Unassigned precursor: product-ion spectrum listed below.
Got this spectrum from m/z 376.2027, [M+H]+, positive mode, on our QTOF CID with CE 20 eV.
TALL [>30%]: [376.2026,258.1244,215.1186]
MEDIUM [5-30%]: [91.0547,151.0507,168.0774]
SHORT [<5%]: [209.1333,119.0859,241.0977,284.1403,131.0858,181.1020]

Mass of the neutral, [M+H]+ basis: 376.2027 - 1.0073 = 375.1954 Da
We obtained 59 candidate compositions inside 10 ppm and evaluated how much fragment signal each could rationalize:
C20H26FN3O3 -1.1 ppm, 100%
C11H28F2N7O3P -1.4 ppm, 75%
C23H25N3O2 +2.0 ppm, 100%
C20H29N3O2S -7.0 ppm, 100%
Coverage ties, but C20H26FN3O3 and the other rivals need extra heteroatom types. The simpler C23H25N3O2 is right (+2.0 ppm; RDBE 13).
Key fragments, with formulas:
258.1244 C14H16N3O2+, loss of C9H10
209.1333 C16H17+, loss of C7H9N3O2
168.0774 C7H10N3O2+, loss of C16H16
151.0507 C7H7N2O2+, loss of C16H19N
91.0547 C7H7+, loss of C16H19N3O2; benzyl/tropylium
All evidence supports C23H25N3O2 with the connectivity CC(Cc1ccccc1)N(Cc1ccccc1)C(=O)c1cn2c(n1)COCC2.
